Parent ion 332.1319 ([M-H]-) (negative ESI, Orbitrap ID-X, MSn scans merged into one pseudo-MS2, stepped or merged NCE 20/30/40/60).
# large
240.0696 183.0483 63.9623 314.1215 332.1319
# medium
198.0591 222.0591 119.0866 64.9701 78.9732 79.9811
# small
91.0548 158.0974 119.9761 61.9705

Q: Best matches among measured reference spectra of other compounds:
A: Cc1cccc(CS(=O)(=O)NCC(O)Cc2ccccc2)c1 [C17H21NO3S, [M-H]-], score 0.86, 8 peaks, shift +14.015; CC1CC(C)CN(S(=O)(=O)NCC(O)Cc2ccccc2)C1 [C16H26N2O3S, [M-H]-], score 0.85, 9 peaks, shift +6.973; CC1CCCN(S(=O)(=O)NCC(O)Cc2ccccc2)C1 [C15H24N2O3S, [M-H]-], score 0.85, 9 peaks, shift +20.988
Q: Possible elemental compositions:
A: C18H23NO3S (-2.1 ppm), C9H25FN5O3PS (-2.4 ppm), C16H17F2N5O (-2.8 ppm), C9H22F2N5O4P (+4.3 ppm); 24 CHNOPSFCl formulas within 5 ppm
Q: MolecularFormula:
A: C18H23NO3S
Q: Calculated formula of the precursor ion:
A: C18H22NO3S-
Q: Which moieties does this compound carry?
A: alcohol; sulfonamide; benzene ring
Q: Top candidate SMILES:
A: Cc1cc(C)c(S(=O)(=O)NCC(O)Cc2ccccc2)cc1C
